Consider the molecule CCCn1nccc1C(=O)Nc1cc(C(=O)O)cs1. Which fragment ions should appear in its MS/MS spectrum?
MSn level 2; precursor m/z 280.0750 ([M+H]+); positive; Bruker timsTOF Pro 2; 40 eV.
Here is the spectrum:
{220.018, 4} C9H6N3O2S+, {126.002, 21} C5H4NOS+, {98.006, 7} C4H4NS+, {95.025, 100} C4H3N2O+
Collision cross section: 167.1
